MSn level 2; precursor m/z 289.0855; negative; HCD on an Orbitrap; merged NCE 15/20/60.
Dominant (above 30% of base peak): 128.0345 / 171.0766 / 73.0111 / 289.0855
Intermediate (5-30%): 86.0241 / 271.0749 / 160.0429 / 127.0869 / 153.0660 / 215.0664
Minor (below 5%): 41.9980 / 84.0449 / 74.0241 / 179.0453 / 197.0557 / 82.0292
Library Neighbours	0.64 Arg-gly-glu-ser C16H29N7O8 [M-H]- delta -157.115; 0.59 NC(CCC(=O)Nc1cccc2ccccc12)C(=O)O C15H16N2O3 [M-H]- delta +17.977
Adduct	[M-H]-
Candidate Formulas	C11H18N2O5S (-3.0 ppm), C7H12ClFN10 (+3.0 ppm), C11H15F5O3 (-4.7 ppm); 26 CHNOPSFCl formulas within 5 ppm
Formula	C11H18N2O5S
Class	Organic acids and derivatives / Carboxylic acids and derivatives
Np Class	Amino acids and Peptides; Small peptides; Dipeptides
Smiles	C=CCSCC(NC(=O)CCC(N)C(=O)O)C(=O)O
Name	gamma-Glutamyl-S-allylcysteine
